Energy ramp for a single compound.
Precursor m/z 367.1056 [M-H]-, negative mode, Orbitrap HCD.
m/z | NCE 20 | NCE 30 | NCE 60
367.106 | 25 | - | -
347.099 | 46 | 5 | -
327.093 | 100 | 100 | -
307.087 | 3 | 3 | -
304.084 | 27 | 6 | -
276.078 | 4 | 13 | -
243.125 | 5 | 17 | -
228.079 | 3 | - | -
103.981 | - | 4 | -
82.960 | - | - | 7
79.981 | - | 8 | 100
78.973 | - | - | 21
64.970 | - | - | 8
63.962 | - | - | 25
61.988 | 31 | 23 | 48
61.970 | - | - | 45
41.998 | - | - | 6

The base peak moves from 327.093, C13H16FN4O3S-, at the lowest energy to 79.981, H2NO2S-, at the highest.
Q: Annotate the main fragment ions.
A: 347.099 C13H17F2N4O3S-; 327.093 C13H16FN4O3S-; 79.981 H2NO2S-; 78.973 HNO2S-; 63.962 O2S-; 61.970 NOS-
Q: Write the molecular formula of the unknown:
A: C13H19F3N4O3S
Q: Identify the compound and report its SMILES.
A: Cc1nn(CC(F)(F)F)cc1C(=O)N1CCCC(CS(N)(=O)=O)C1
